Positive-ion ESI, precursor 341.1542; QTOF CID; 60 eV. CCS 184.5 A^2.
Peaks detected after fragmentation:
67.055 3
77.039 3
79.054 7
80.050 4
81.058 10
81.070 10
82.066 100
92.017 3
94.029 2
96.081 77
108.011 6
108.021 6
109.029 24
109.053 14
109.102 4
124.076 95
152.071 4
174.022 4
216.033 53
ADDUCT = [M+H]+
NEUTRAL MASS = 340.1457
FRAGMENTS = 124.076 C7H10NO+; 96.081 C6H10N+; 82.066 C5H8N+
FORMULA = C16H24N2O4S
SMILES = Cc1oc(S(=O)(=O)N(C)C)cc1C(=O)N1CCC2CCCCC21
